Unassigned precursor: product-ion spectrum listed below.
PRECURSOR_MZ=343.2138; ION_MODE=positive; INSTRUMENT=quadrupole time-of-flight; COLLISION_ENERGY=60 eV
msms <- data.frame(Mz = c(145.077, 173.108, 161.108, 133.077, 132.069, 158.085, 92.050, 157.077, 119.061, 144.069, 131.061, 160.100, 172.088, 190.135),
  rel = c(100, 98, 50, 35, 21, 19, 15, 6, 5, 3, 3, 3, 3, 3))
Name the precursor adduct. [M+H]+
Give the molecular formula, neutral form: C19H26N4O2
Best-matching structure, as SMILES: C1CCC1C(=O)NC(C)C(=O)NCCc1nc2ccccc2n1CC
